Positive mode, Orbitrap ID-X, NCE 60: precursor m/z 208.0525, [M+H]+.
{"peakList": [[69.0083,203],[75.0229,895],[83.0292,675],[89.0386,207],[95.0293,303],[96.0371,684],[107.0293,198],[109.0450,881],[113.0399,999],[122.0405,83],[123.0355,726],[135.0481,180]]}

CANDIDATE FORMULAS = C11H10ClNO (+0.6 ppm), C9H6FN3O2 (+4.0 ppm), C8H11ClFNO2 (-4.9 ppm); 6 CHNOPSFCl formulas within 5 ppm
FORMULA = C9H6FN3O2
FRAGMENTS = 109.0450 C7H6F+; 96.0371 C6H5F+; 95.0293 C6H4F+; 75.0229 C6H3+
DIAGNOSTIC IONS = 109.0450 = fluorobenzyl
GROUPS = carboxylic acid, benzene ring, aryl fluoride
SMILES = O=C(O)c1cnnn1-c1cccc(F)c1
NAME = 1-(3-fluorophenyl)-1H-1,2,3-triazole-5-carboxylic acid
